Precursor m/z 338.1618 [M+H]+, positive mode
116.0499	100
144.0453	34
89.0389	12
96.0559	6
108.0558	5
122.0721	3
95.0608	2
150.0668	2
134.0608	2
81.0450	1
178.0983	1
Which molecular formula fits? C18H19N5O2
Fragment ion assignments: 144.0453 C9H6NO+; 116.0499 C8H6N+; 108.0558 C5H6N3+; 96.0559 C4H6N3+
Compound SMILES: O=C(NC1CCOCC1Nc1ccncn1)c1cccc2[nH]ccc12
Instrument: Bruker timsTOF Pro 2
Energy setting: 60 eV
CCS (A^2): 185.1
